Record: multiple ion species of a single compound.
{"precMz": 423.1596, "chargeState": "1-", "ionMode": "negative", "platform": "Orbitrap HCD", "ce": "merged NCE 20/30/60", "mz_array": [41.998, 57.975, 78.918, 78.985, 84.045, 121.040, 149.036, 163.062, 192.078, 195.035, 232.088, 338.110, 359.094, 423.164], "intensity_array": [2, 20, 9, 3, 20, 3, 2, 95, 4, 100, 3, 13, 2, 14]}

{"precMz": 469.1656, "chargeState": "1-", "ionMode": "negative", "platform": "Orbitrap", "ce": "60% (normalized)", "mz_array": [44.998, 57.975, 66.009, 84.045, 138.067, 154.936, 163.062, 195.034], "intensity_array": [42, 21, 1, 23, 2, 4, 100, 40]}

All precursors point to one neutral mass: 424.1669 from 423.1596 as [M-H]-; 424.1674 from 469.1656 as [M+HCOO]-.
What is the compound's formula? C21H24N6O2S
For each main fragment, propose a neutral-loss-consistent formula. from the [M-H]- precursor, 84.045 C4H6NO-
Putative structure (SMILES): O=C(NCCc1c[nH]c2ccccc12)C1CCCN1c1nnc(N2CCCC2=O)s1
